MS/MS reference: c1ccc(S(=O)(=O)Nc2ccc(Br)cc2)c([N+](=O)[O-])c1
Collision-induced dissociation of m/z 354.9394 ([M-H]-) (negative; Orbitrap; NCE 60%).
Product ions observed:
45.9930 : 11 (NO2-); 78.9183 : 100 (Br-); 168.9527 : 7 (C6H4BrN-); 169.9605 : 3 (C6H5BrN-); 243.9761 : 5; 307.9383 : 7 (C12H7BrNO2S-)
